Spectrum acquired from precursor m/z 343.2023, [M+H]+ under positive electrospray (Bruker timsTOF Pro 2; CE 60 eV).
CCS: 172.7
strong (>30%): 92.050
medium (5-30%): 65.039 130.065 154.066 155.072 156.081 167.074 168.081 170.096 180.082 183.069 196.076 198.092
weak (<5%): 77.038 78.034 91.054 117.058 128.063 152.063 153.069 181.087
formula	C20H26N2O3
fragments	183.069 C12H9NO+; 170.096 C12H12N+; 168.081 C12H10N+; 154.066 C11H8N+; 92.050 C6H6N+
name	2-[(2-{[(2S,4S)-4-methoxy-2-(methoxymethyl)pyrrolidin-1-yl]methyl}phenoxy)methyl]pyridine
smiles	COCC1CC(OC)CN1Cc1ccccc1OCc1ccccn1
